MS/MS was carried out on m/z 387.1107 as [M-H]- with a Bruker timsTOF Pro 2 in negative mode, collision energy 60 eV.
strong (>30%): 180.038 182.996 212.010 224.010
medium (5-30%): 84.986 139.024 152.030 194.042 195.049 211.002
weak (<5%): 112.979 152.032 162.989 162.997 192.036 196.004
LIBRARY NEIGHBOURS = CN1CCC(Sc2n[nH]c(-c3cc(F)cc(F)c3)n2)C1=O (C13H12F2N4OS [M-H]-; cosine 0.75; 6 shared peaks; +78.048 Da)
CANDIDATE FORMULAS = C19H18F2N4OS (+2.7 ppm), C13H26ClN2O7P (+3.5 ppm), C16H22F2N4OS2 (-6.0 ppm), C23H20ClF3 (-6.7 ppm), C20H21ClF4O (-9.6 ppm); 158 CHNOPSFCl formulas within 10 ppm
FORMULA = C19H18F2N4OS
FRAGMENTS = 224.010 C9H4F2N3S-, 212.010 C8H4F2N3S-, 180.038 C8H4F2N3-, 84.986 C2HN2S-
GROUPS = amide; thioether; benzene ring; aryl fluoride
SMILES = O=C(CSc1n[nH]c(-c2cc(F)cc(F)c2)n1)NCCCc1ccccc1
NAME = 2-{[5-(3,5-difluorophenyl)-1H-1,2,4-triazol-3-yl]sulfanyl}-N-(3-phenylpropyl)acetamide
